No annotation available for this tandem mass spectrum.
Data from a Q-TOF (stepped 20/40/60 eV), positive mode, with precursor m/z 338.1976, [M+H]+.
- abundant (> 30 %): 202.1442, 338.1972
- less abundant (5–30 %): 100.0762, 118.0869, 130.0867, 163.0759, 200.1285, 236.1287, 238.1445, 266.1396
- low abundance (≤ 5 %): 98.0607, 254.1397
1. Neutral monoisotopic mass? 337.1889
2. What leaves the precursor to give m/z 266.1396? C4H8O
3. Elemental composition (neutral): C18H27NO5
4. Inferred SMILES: C1CC(OCC(O)CN2CCOc3cc(OC)ccc3C2)CCO1
5. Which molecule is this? 1-(8-methoxy-2,3,4,5-tetrahydro-1,4-benzoxazepin-4-yl)-3-(oxan-4-yloxy)propan-2-ol
